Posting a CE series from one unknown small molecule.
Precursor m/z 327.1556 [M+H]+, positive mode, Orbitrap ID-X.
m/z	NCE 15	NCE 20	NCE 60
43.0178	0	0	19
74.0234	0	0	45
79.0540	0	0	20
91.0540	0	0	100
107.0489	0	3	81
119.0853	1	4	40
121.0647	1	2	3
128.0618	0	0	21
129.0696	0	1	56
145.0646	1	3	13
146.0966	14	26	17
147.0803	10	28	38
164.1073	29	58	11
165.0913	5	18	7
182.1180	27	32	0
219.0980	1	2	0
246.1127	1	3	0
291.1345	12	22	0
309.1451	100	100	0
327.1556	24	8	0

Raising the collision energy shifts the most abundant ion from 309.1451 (C15H21N2O5+) to 91.0540 (C7H7+).
1. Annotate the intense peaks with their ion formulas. 309.1451 C15H21N2O5+, 291.1345 C15H19N2O4+, 182.1180 C10H16NO2+, 165.0913 C10H13O2+, 164.1073 C10H14NO+, 147.0803 C10H11O+, 146.0966 C10H12N+, 145.0646 C10H9O+
2. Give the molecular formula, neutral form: C15H22N2O6
3. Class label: Organic acids and derivatives > Carboxylic acids and derivatives > Amino acids, peptides, and analogues
4. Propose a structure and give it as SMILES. CC(NC(=O)C(N)CC(O)C(=O)O)C(O)C12CC1CC=CC2=O
